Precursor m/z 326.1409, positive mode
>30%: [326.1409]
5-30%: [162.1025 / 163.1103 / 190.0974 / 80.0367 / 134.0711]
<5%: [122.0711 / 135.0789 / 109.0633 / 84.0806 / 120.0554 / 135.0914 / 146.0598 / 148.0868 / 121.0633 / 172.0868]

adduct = [M+H]+
formula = C17H16FN5O
diagnostic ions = 84.0806 = tetrahydropyridinium (piperidine type)
smiles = Fc1ccccc1-c1noc(-c2cncnc2N2CCCCC2)n1
instrument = Orbitrap ID-X
collision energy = stepped or merged NCE 20/45/60
